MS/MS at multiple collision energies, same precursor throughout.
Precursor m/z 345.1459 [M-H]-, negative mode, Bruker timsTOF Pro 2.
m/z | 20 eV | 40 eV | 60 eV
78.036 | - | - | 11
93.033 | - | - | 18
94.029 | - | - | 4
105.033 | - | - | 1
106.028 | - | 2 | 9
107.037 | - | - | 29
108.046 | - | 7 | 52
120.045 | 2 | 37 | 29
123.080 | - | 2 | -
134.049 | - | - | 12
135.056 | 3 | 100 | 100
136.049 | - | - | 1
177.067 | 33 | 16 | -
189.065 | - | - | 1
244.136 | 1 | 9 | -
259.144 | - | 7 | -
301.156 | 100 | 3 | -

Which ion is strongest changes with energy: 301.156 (C17H21N2O3-) at the low end, 135.056 (C7H7N2O-) at the high end.
{"fragments": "301.156 C17H21N2O3-; 177.067 C9H9N2O2-; 135.056 C7H7N2O-; 134.049 C7H6N2O-; 120.045 C7H6NO-; 108.046 C6H6NO-; 107.037 C6H5NO-; 93.033 C6H5O-", "formula": "C18H22N2O5", "smiles": "CN1C(=O)COc2ccc(NC(=O)C3(C(=O)O)C(C)(C)C3(C)C)cc21"}
